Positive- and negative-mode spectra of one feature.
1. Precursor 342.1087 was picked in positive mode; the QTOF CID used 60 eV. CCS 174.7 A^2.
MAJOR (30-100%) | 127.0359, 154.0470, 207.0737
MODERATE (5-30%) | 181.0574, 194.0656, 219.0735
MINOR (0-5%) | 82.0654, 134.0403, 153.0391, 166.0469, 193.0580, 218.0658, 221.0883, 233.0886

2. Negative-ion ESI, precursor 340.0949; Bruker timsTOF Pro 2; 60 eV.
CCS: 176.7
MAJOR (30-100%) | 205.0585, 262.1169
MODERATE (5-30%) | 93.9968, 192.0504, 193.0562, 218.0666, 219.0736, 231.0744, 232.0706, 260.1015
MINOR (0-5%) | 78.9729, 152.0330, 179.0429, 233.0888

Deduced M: 341.1014 from 342.1087 as [M+H]+; 341.1022 from 340.0949 as [M-H]-.
1. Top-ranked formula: C15H17F2N3O2S
2. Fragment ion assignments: from the [M-H]- precursor, 262.1169 C14H14F2N3-, 260.1015 C14H12F2N3-, 231.0744 C13H9F2N2-, 219.0736 C12H9F2N2-, 205.0585 C11H7F2N2-
3. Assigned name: 4-[5-(3,4-difluorophenyl)-1H-imidazol-2-yl]-1-methanesulfonylpiperidine
4. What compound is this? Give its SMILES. CS(=O)(=O)N1CCC(c2ncc(-c3ccc(F)c(F)c3)[nH]2)CC1
